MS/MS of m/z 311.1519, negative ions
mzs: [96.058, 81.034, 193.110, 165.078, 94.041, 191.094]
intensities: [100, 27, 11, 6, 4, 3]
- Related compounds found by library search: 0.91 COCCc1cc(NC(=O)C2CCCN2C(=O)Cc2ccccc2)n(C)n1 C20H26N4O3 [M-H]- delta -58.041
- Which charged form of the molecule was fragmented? [M-H]-
- Neutral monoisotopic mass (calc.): 312.1586
- Chemical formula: C17H20N4O2
- Candidate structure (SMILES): c1(CC(=O)N2CCCC2C(=O)Nc2ccnn2C)ccccc1
- Which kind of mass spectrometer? Bruker timsTOF Pro 2
- Which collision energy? 60 eV
- Collision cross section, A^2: 176.3
